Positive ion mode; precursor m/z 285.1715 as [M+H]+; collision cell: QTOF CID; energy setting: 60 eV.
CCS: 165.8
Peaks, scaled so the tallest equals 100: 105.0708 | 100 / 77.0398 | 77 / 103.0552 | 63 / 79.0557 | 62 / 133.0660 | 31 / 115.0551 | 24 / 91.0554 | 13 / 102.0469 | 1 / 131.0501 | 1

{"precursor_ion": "C16H21N4O+", "formula": "C16H20N4O", "rdbe": "9", "smiles": "CCc1ccccc1C(=O)N1CCC(n2ccnn2)CC1"}
